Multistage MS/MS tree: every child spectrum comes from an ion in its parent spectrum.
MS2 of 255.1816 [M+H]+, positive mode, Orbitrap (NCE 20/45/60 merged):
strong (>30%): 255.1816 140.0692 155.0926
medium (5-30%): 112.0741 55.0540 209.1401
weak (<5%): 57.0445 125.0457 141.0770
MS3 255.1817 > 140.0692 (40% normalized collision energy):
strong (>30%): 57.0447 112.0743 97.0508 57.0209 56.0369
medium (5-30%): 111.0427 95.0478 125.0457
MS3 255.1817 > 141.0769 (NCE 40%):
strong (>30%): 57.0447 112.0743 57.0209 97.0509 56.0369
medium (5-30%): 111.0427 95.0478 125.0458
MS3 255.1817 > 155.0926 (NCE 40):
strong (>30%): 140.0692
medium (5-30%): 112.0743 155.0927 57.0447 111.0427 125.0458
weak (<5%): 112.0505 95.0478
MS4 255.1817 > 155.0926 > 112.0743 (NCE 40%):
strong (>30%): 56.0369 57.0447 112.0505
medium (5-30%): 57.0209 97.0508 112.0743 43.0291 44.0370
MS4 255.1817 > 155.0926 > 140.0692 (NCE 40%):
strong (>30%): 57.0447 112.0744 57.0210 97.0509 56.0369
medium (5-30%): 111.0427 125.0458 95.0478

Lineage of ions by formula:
C12H23N4O2+ -(C7H15O)-> C5H8N4O+
C12H23N4O2+ -(C7H14O)-> C5H9N4O+
C12H23N4O2+ -(C6H12O)-> C6H11N4O+ -(C2H3O)-> C4H8N4+
C12H23N4O2+ -(C6H12O)-> C6H11N4O+ -(CH3)-> C5H8N4O+
What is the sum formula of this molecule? C12H22N4O2
Assigned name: Interferon receptor agonist
Best-matching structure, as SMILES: CCCCC(CO)Nc1nc(NC)ncc1OC
